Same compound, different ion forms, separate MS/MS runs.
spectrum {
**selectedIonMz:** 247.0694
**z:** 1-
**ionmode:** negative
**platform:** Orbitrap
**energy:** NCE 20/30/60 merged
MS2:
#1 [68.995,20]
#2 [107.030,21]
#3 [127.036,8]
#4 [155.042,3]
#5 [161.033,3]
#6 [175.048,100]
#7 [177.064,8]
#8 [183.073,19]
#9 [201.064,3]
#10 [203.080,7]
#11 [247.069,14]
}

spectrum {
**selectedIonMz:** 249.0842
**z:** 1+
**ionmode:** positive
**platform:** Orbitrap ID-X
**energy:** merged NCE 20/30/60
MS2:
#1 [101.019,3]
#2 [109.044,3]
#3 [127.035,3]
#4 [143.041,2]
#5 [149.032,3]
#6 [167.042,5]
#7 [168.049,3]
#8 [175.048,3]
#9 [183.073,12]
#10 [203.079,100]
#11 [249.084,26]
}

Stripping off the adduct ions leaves 248.0767 from 247.0694 as [M-H]-; 248.0769 from 249.0842 as [M+H]+.
1. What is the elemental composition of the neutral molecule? C10H11F3N2O2
2. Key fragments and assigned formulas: from the [M-H]- precursor, 203.080 C9H10F3N2-, 183.073 C9H9F2N2-, 177.064 C7H8F3N2-, 175.048 C7H6F3N2-, 68.995 CF3-
3. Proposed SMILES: n1(C(C)C(=O)O)nc(C(F)(F)F)cc1C1CC1
